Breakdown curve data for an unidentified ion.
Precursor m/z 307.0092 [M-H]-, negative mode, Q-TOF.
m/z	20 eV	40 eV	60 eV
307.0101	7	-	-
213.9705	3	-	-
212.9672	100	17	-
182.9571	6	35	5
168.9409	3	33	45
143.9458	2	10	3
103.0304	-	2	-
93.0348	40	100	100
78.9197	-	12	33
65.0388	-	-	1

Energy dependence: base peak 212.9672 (C7H6BrN2O-) at low CE -> 93.0348 (C6H5O-) at high CE.
Chemical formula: C13H13BrN2O2
State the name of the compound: 4-bromo-N-(2-phenoxyethyl)-1H-pyrrole-2-carboxamide
Write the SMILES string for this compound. c1ccccc1OCCNC(=O)c1cc(Br)c[nH]1
